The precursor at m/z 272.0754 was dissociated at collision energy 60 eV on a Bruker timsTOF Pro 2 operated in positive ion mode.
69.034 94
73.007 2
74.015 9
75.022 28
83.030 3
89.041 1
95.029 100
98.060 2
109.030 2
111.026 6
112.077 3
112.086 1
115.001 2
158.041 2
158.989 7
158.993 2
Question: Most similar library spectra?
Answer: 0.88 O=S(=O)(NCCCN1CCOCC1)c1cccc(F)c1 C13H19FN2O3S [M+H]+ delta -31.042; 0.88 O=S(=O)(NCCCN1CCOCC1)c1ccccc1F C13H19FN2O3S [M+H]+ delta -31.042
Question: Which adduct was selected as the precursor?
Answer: [M+H]+
Question: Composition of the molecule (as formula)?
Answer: C12H14FNO3S
Question: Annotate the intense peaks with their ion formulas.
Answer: 95.029 C6H4F+; 75.022 C6H3+; 69.034 C4H5O+
Question: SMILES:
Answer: O=C(NCCS(=O)(=O)c1ccccc1F)C1CC1
